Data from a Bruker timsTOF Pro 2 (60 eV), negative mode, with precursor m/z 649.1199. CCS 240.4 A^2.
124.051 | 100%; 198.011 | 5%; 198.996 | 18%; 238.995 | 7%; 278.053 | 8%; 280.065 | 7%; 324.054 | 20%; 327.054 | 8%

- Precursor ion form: [2M-H]-
- Based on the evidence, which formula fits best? C14H13ClFN3O3
- For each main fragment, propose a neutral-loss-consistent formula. 198.996 C9H5ClFO2-, 124.051 C5H6N3O-
- Translate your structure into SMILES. Cn1nccc1C(=O)NC(CC(=O)O)c1ccc(Cl)c(F)c1
